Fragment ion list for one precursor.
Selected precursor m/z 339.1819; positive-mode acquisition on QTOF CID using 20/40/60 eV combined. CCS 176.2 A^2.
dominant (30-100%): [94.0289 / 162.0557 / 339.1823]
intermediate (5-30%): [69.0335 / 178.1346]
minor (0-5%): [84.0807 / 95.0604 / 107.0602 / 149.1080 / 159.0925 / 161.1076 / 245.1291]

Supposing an [M+H]+ ion, M works out to 339.1819 - 1.0073 = 338.1746 Da.
Of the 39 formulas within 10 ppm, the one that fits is C19H22N4O2 (+1.0 ppm, RDBE 11).
Annotated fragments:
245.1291 C14H17N2O2+, loss of C5H6N2
178.1346 C10H16N3+, loss of C9H7NO2
162.0557 C9H8NO2+, loss of C10H15N3
107.0602 C6H7N2+, loss of C13H16N2O2
94.0289 C5H4NO+, loss of C14H19N3O
69.0335 C4H5O+, loss of C15H18N4O
Fragment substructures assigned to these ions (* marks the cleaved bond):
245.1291 *CC1CCN(Cc2nc(-c3ccco3)oc2C)C1
178.1346 *N1CCC(CNc2ccccn2)C1
162.0557 *Cc1nc(-c2ccco2)oc1C
107.0602 *CNc1ccccn1
The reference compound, n1ccccc1NCC1CCN(Cc2nc(-c3ccco3)oc2C)C1, has the formula C19H22N4O2.
